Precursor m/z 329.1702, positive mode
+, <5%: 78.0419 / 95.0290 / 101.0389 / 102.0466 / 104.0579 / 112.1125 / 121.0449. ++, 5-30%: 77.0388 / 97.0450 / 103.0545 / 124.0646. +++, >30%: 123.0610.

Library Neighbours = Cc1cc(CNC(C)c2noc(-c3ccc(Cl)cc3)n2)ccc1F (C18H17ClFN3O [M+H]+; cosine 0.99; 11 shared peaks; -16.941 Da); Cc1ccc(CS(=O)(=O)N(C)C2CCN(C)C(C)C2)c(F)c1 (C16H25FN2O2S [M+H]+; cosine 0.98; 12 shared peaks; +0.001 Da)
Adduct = [M+H]+
Formula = C16H25FN2O2S
Precursor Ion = C16H26FN2O2S+
Diagnostic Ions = 77.0388 = phenyl
Smiles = S(C)(=O)(=O)N1CCC(NCc2ccc(F)c(C)c2)C(CC)C1
Instrument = Bruker timsTOF Pro 2
Collision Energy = 60 eV
Ccs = 174.2
